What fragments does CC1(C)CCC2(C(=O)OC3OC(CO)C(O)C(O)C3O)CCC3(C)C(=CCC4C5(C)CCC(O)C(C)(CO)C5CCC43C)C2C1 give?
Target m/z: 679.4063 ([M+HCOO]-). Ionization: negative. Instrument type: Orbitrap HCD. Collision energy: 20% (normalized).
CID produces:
44.998 5
101.024 2
161.045 3
207.050 31
471.347 100
633.399 8
679.406 16
